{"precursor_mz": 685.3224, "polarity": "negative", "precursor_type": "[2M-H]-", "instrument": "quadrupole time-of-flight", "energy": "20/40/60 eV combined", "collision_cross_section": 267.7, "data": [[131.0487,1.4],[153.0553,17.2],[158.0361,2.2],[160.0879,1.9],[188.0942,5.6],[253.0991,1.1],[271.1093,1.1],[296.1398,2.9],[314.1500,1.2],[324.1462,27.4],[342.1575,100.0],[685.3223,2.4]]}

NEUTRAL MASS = 343.1644
FORMULA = C17H21N5O3
FRAGMENTS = 342.1575 C17H20N5O3-; 324.1462 C17H18N5O2-; 188.0942 C9H10N5-; 153.0553 C8H9O3-
GROUPS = carboxylic acid, amide, benzene ring
SMILES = CCn1nnnc1-c1cccc(NC(=O)C2CCC(C(=O)O)CC2)c1
NAME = (1r,4r)-4-{[3-(1-ethyl-1H-1,2,3,4-tetrazol-5-yl)phenyl]carbamoyl}cyclohexane-1-carboxylic acid
